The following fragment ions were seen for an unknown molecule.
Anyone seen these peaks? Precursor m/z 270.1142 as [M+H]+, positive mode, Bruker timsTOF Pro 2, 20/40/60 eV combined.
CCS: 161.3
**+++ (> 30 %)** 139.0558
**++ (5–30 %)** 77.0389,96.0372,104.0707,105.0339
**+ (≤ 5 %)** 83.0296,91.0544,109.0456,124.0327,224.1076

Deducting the [M+H]+ adduct from the precursor gives 270.1142 - 1.0073 = 269.1069 Da.
Mass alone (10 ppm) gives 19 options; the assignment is C13H16FNO4, error +2.2 ppm, RDBE 6.
Top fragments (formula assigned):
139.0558 C8H8FO+, loss of C5H9NO3
124.0327 C7H5FO+, loss of C6H12NO3
109.0456 C7H6F+, loss of C6H11NO4; fluorobenzyl
105.0339 C7H5O+, loss of C6H12FNO3
104.0707 C4H10NO2+, loss of C9H7FO2
96.0372 C6H5F+, loss of C7H12NO4
77.0389 C6H5+, loss of C7H12FNO4; phenyl
Possible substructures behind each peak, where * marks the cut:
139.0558 *Cc1ccc(OC)c(F)c1
124.0327 *c1ccc(OC)c(F)c1
109.0456 *Cc1ccc(*)c(F)c1
105.0339 *c1ccc(OC)c(*)c1
All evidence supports C13H16FNO4 with the connectivity Fc1cc(CC(=O)NC(CC)C(=O)O)ccc1OC.
